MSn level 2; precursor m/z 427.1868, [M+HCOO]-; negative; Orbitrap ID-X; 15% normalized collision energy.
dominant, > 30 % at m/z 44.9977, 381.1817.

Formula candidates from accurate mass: C20H28F2N2OS (-1.2 ppm), C22H26N2O4 (-1.7 ppm), C15H23FN8O3 (+2.3 ppm), C15H26N8O2S (-3.5 ppm); 35 CHNOPSFCl formulas within 5 ppm. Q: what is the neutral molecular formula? C22H26N2O4. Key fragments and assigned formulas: 381.1817 C22H25N2O4-. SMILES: c1cc(OC)c(N2CCCCC2=O)cc1NC(=O)CCc1ccc(OC)cc1.
